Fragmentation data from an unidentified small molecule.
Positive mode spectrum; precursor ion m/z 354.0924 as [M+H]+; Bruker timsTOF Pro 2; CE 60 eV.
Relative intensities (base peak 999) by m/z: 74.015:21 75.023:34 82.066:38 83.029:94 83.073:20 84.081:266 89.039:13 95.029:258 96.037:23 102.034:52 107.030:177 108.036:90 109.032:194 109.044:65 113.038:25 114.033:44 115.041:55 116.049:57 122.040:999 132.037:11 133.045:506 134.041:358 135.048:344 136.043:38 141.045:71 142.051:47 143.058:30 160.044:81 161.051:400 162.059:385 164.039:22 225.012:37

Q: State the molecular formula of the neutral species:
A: C15H16FN3O4S
Q: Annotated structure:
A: O=C(O)C1CCCCN1S(=O)(=O)c1cnn(-c2ccccc2F)c1
